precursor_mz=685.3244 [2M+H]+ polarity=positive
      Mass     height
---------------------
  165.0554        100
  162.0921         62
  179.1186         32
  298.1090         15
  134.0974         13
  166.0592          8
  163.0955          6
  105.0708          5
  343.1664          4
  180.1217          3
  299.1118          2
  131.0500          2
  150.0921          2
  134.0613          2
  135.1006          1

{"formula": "C19H22N2O4", "groups": "amide; phenol; methoxy; benzene ring", "smiles": "COc1cc(C)cc(C(=O)NCc2ccc(C(=O)N(C)C)cc2)c1O", "instrument": "Bruker timsTOF Pro 2", "collision_energy": "60 eV", "ccs": "251.5"}
